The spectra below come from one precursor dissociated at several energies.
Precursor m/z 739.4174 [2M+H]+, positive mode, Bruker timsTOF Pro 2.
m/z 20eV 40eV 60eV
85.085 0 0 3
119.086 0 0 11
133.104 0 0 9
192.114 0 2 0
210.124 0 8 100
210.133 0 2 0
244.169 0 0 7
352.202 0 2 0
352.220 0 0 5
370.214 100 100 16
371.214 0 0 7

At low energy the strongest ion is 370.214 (C21H28N3O3+), but at high energy 210.124 (C10H16N3O2+) outgrows it.
1. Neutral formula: C21H27N3O3
2. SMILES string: Cc1cc(C)cc(CCC(=O)N2CCC(n3ncc(C(=O)O)c3C)CC2)c1
3. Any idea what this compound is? 1-{1-[3-(3,5-dimethylphenyl)propanoyl]piperidin-4-yl}-5-methyl-1H-pyrazole-4-carboxylic acid
